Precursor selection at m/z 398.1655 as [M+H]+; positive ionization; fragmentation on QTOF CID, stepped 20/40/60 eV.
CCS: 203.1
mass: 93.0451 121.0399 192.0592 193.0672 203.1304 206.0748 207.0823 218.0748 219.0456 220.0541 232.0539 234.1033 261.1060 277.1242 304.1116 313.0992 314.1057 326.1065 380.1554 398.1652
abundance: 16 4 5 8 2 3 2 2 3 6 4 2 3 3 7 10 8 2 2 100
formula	C20H23N5O2S
smiles	Cc1cnc(C(=O)Nc2nc(-c3cc(C)n(CC4CCCO4)c3C)cs2)cn1
